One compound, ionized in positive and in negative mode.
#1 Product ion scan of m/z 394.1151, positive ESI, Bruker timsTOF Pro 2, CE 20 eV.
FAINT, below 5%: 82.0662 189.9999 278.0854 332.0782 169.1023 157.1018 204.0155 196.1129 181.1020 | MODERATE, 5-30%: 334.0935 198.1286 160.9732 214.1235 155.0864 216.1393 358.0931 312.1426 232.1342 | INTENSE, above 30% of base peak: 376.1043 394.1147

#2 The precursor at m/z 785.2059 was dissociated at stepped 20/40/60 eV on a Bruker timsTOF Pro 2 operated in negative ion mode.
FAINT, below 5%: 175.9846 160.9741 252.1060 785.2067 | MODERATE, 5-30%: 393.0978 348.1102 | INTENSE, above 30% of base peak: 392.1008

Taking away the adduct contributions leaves 393.1078 from 394.1151 as [M+H]+; 393.1066 from 785.2059 as [2M-H]-.
Formula: C19H23NO4S2
Fragments: from the [2M-H]- precursor, 392.1008 C19H22NO4S2-, 348.1102 C18H22NO2S2-, 175.9846 C5H6NO2S2-
Smiles: Cc1ccsc1S(=O)(=O)N1CCC(C(CC(=O)O)c2ccccc2)CC1
